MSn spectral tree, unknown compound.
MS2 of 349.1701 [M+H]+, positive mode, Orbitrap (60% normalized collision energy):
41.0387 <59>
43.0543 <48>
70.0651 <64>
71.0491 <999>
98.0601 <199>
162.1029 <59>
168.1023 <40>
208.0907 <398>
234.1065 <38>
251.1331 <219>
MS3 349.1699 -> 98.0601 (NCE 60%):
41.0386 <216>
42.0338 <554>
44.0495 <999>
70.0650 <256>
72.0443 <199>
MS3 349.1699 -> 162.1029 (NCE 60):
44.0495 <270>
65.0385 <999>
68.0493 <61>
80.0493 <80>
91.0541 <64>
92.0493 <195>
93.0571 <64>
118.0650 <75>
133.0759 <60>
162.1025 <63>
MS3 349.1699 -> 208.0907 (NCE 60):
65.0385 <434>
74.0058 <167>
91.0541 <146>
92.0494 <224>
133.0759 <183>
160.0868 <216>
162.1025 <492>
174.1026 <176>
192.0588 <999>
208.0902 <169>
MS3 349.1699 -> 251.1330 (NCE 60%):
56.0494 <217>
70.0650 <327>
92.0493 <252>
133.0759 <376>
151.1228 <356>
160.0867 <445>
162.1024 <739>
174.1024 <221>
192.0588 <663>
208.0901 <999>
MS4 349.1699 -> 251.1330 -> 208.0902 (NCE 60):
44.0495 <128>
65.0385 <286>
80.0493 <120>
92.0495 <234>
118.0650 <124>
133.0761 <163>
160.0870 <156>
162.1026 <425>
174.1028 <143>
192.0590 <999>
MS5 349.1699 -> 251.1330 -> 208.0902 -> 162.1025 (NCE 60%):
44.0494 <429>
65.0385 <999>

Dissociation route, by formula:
C17H25N4O2S+ -(C12H17N3OS)-> C5H8NO+
C17H25N4O2S+ -(C8H13NO2S)-> C9H12N3+
C17H25N4O2S+ -(C7H11NO2)-> C10H14N3S+
C17H25N4O2S+ -(C5H6O2)-> C12H19N4S+ -(C2H5N)-> C10H14N3S+ -(CH2S)-> C9H12N3+
1. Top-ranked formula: C17H24N4O2S
2. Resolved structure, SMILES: c1c(C2CC2)nc(SC)nc1N1CCN(C(=O)C2CCCO2)CC1
